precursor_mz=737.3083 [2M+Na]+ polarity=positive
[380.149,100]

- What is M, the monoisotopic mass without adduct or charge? 357.1590
- From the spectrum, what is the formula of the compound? C21H19N5O
- The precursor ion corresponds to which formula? C42H38N10NaO2+
- Instrument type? Bruker timsTOF Pro 2
- Which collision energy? 40 eV
- Collision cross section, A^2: 262.5
